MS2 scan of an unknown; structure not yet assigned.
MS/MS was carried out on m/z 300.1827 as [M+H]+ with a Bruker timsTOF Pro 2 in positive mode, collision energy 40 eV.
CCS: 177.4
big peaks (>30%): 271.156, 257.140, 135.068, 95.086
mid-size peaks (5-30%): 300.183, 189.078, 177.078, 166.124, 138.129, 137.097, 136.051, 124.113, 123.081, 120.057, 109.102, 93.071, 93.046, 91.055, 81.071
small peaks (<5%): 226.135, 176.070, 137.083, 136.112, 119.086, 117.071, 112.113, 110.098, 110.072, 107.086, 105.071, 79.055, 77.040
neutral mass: 299.1746
precursor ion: C16H22N5O+
fragments: 271.156 C15H19N4O+, 257.140 C14H17N4O+, 189.078 C9H9N4O+, 138.129 C9H16N+, 135.068 C6H7N4+, 120.057 C6H6N3+, 109.102 C8H13+, 95.086 C7H11+
formula: C16H21N5O
rdbe: 9
groups: secondary amine, pyrrolidine, pyrimidine
smiles: Cc1ccnc(-c2noc(C3CNCC34CCCCC4)n2)n1
